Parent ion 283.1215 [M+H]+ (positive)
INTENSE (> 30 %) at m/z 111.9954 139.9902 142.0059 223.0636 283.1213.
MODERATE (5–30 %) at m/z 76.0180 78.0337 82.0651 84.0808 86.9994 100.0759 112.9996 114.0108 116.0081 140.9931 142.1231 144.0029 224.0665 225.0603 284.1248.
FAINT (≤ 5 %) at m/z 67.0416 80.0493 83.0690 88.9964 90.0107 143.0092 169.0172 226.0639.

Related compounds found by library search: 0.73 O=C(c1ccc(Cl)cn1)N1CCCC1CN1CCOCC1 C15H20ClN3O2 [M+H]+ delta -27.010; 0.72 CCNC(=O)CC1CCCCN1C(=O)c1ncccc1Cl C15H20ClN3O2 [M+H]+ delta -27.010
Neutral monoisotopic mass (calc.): 282.1135
Which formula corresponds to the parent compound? C14H19ClN2O2
Which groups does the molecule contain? amide, pyridine, piperidine, aryl chloride
Best-matching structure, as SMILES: CCCOC1CCCN(C(=O)c2cncc(Cl)c2)C1
Instrument: Bruker timsTOF Pro 2
Collision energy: stepped 20/40/60 eV
CCS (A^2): 167.1
